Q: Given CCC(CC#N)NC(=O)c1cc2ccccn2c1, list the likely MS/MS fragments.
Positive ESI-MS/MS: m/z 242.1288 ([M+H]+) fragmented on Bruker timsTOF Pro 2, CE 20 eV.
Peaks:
Strong: 118.066
Medium: 82.066	144.045	242.129
Weak: 161.072
Collision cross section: 160.3
